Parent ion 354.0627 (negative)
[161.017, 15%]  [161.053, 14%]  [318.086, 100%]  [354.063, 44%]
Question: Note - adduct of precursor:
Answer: [M+Cl]-
Question: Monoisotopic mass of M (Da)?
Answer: 319.0944
Question: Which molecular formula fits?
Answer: C13H13F4N3O2
Question: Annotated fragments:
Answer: 318.086 C13H12F4N3O2-; 161.053 C6H7F2N2O-; 161.017 C5H3F2N2O2-
Question: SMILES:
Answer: O=C(CN1CCN(c2ccc(F)cc2)C1=O)NCC(F)(F)F
Question: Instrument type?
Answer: Orbitrap ID-X
Question: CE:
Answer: NCE 15/20/60 merged
